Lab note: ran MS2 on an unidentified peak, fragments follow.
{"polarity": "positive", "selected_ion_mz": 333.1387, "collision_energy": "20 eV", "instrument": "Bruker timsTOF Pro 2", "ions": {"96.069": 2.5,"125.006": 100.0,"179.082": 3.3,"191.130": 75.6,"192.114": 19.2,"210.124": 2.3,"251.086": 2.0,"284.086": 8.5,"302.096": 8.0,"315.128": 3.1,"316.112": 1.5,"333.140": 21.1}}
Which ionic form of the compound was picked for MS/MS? [M+H]+
Elemental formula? C16H20N4O2S
Q: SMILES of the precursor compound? Cc1sccc1C(=O)NC1CCC(=O)N(C)C1c1ccnn1C
